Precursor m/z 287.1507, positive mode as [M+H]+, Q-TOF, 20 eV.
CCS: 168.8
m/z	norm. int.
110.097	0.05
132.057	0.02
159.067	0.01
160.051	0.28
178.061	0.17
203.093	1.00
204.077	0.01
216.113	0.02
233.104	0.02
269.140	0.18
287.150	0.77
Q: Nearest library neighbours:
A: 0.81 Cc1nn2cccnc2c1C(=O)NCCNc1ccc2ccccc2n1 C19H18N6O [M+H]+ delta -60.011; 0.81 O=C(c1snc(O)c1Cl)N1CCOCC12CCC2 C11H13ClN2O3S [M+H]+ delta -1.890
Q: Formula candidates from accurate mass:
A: C7H20ClFN8O (+0.6 ppm), C15H18N4O2 (+1.6 ppm), C11H23FO7 (+2.2 ppm), C15H26OS2 (+3.2 ppm), C14H23ClN2O2 (-4.8 ppm); 23 CHNOPSFCl formulas within 10 ppm
Q: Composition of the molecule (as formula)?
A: C15H18N4O2
Q: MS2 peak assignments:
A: 269.140 C15H17N4O+; 203.093 C10H11N4O+; 160.051 C8H6N3O+; 110.097 C7H12N+
Q: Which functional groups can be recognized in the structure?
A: amide, pyridine, morpholine, imidazole
Q: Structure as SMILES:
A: c1cc(C(=O)N2CCOC(C3CC3)C2)c2ncn(C)c2n1
